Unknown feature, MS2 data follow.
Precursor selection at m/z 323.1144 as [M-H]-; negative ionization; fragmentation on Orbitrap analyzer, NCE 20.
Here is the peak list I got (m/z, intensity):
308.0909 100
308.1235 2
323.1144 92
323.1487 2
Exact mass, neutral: 324.1222. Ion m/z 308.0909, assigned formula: C16H12N4O3-. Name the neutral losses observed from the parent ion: CH3 (a methyl radical) to 308.0909. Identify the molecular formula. C17H16N4O3. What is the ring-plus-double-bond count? 12. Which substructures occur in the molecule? amide, phenol, methoxy, benzene ring, pyridine, imidazole. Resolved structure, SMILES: COc1ccc(O)c(C(=O)NCc2ccc(-n3ccnc3)nc2)c1.
